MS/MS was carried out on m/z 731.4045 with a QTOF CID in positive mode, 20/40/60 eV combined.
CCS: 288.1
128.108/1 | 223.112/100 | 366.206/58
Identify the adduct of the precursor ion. [2M+H]+
What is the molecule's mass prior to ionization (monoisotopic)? 365.1991
Suggest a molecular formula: C23H27NO3
Which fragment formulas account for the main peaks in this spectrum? 366.206 C23H28NO3+, 223.112 C16H15O+
What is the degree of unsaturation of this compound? 11
Assigned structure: O=C(NCc1ccc(-c2ccc3c(c2)CCCO3)cc1)C1CCC(O)CC1
